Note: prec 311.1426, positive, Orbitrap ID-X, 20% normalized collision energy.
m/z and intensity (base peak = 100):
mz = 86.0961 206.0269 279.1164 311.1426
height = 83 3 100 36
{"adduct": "[M+H]+", "formula": "C15H22N2O3S", "fragments": "279.1164 C14H19N2O2S+, 206.0269 C10H8NO2S+, 86.0961 C5H12N+", "groups": "ester; amide; methoxy; tertiary amine; thiophene", "smiles": "CCN(CC)CC(=O)Nc1sc2c(c1C(=O)OC)CCC2"}
